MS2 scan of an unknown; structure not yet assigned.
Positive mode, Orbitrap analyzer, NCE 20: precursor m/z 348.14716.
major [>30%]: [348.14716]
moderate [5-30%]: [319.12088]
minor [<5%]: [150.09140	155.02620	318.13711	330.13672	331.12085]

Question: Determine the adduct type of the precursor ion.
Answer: [M+H]+
Question: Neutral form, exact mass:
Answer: 347.1401
Question: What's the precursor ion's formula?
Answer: C18H23ClN3O2+
Question: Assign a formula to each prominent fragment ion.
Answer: 331.12085 C18H20ClN2O2+, 319.12088 C17H20ClN2O2+
Question: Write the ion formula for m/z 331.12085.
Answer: C18H20ClN2O2+
Question: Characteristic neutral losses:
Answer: H3N (ammonia) to 331.12085
Question: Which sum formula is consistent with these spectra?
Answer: C18H22ClN3O2
Question: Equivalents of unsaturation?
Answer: 9
Question: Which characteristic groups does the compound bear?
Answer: methoxy; secondary amine; benzene ring; imidazole; aryl chloride
Question: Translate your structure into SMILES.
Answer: COc1cccc(Cn2cnc3c2CCNC32CCOCC2)c1Cl
